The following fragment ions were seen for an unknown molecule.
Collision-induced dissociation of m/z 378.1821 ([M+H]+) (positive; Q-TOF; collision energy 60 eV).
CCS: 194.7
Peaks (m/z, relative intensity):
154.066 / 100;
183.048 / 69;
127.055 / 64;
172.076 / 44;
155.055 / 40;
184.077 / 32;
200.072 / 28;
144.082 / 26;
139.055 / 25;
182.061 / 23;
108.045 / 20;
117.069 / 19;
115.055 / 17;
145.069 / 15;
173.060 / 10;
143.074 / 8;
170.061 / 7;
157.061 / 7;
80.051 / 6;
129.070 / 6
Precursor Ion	C22H24N3O3+
Fragments	200.072 C12H10NO2+; 184.077 C12H10NO+; 172.076 C11H10NO+; 154.066 C11H8N+; 144.082 C10H10N+
Formula	C22H23N3O3
Rdbe	13
Smiles	CCCOc1ccccc1Oc1ncccc1CNC(=O)Nc1ccccc1
